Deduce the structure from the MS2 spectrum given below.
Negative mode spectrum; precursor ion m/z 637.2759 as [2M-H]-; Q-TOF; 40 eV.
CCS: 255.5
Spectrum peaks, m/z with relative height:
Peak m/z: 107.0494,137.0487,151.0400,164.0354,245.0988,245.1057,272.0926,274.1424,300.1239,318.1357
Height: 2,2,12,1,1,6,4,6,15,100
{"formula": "C17H21NO5", "groups": "carboxylic acid, amide, alcohol, benzene ring", "smiles": "CCOc1ccc(NC(=O)C2CC=CCC2C(=O)O)cc1CO"}
